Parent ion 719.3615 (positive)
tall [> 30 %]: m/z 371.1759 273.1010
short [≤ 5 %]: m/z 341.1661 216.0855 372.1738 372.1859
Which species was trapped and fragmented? [2M+Na]+. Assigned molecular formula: C19H25FN2O3. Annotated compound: 2-(2-fluorophenyl)-2-(morpholin-4-yl)-1-{7-oxa-1-azaspiro[3.5]nonan-1-yl}ethan-1-one. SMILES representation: O=C(C(c1ccccc1F)N1CCOCC1)N1CCC12CCOCC2. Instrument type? Bruker timsTOF Pro 2. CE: 60 eV. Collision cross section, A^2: 257.2.
